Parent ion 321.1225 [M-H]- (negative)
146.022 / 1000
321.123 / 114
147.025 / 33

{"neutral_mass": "322.1293", "formula": "C17H17F3N2O", "fragments": "146.022 C6H3F3N-", "smiles": "Cc1cccc(C)c1CCNC(=O)c1cccnc1C(F)(F)F", "instrument": "Bruker timsTOF Pro 2", "collision_energy": "20 eV", "ccs": "174.0"}
